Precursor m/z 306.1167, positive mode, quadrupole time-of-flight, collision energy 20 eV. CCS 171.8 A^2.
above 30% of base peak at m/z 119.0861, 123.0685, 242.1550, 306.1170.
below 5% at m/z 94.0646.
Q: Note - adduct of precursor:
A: [M+H]+
Q: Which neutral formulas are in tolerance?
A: C10H18F3NO6 (+2.6 ppm), C16H19NO3S (+2.8 ppm), C14H21F2NS2 (+3.5 ppm), C10H21F2NO5S (-4.7 ppm), C10H22Cl2FN3O2 (+6.9 ppm); 38 CHNOPSFCl formulas within 10 ppm
Q: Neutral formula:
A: C16H19NO3S
Q: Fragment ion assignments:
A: 123.0685 C7H9NO+, 119.0861 C9H11+
Q: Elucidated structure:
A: Cc1ccc(C)c(CS(=O)(=O)Cc2ccn(C)c(=O)c2)c1
